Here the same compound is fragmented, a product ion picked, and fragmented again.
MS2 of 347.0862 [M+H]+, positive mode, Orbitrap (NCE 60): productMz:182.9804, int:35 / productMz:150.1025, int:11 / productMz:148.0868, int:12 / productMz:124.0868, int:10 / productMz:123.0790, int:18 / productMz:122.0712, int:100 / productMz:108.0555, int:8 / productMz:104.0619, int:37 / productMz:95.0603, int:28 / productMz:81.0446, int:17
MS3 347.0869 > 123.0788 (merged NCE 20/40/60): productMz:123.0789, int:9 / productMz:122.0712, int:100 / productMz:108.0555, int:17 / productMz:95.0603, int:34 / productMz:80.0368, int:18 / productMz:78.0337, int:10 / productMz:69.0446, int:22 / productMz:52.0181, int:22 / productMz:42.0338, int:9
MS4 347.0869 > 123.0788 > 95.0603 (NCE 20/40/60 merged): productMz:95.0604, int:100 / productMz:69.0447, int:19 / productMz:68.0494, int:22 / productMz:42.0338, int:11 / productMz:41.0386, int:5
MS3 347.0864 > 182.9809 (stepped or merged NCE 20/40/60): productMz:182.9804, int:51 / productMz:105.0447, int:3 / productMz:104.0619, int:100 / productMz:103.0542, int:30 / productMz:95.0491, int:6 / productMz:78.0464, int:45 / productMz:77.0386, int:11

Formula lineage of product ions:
C16H20BrN4+ -(C10H11BrN)-> C6H9N3+ -(CH2N)-> C5H7N2+
C16H20BrN4+ -(C8H12N4)-> C8H8Br+
Which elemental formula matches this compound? C16H19BrN4
Please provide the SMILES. Brc1ccc(CCN2CCN(c3ccncn3)CC2)cc1
